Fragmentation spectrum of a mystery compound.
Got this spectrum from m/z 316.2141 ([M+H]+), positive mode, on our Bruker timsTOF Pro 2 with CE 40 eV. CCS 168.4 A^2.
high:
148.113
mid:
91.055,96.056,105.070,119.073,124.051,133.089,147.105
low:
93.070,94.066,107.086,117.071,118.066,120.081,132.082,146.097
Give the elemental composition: C17H25N5O. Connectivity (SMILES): C(C)N(Cc1ccc(CN(C)C)cc1)C(=O)CCc1nnc[nH]1.
